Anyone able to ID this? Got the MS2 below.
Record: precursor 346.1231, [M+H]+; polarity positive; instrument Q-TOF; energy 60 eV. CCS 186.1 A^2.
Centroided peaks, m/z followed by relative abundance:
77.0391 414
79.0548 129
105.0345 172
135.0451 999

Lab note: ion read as [M+H]+, so M = 346.1231 - 1.0073 = 345.1158 Da.
Mass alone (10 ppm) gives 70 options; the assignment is C17H19N3O3S, error +3.2 ppm, RDBE 10.
Going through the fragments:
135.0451 C8H7O2+, loss of C9H13N3OS; methylenedioxybenzyl or methoxybenzoyl
105.0345 C7H5O+, loss of C10H15N3O2S
79.0548 C6H7+, loss of C11H13N3O3S
77.0391 C6H5+, loss of C11H15N3O3S; phenyl
For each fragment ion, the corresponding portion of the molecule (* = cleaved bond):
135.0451 *Cc1ccc2c(c1)OCO2
Hence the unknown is Cc1nc(C(=O)N2CCN(Cc3ccc4c(c3)OCO4)CC2)cs1, corresponding to C17H19N3O3S.
